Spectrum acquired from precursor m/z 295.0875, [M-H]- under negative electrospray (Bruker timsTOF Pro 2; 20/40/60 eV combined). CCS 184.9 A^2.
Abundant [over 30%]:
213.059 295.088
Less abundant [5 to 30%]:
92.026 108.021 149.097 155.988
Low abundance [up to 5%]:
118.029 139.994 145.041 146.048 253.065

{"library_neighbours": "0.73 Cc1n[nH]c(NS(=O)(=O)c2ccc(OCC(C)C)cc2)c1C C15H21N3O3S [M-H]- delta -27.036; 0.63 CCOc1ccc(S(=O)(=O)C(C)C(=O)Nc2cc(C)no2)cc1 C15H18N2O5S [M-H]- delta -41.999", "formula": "C12H16N4O3S", "fragments": "213.059 C10H13O3S-, 149.097 C10H13O-", "groups": "sulfonamide, benzene ring", "smiles": "CC(C)COc1ccc(S(=O)(=O)Nc2c[nH]nn2)cc1", "name": "4-(2-methylpropoxy)-N-(1H-1,2,3-triazol-4-yl)benzene-1-sulfonamide"}
